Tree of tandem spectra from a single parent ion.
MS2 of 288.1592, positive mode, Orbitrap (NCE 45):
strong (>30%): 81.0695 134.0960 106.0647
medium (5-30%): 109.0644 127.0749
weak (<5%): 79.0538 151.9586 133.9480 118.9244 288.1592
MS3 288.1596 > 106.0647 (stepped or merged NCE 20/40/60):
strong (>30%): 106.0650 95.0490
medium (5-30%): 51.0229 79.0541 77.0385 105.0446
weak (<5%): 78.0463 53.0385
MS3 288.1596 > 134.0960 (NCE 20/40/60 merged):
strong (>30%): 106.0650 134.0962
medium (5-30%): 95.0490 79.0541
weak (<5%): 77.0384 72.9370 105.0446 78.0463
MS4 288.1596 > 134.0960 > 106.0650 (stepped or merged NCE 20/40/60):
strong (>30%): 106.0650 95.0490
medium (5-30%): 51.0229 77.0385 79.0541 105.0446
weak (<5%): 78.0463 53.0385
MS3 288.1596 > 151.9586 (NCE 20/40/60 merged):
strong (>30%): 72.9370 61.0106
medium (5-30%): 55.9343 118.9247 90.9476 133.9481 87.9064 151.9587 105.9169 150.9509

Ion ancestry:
C17H22NO3+ -(C10H14O3)-> C7H8N+
C17H22NO3+ -(C8H10O3)-> C9H12N+ -(C2H4)-> C7H8N+
ADDUCT: [M+H]+
FORMULA: C17H21NO3
SMILES: O=C(O)C1CCC(C(=O)N2CCCc3ccccc32)CC1
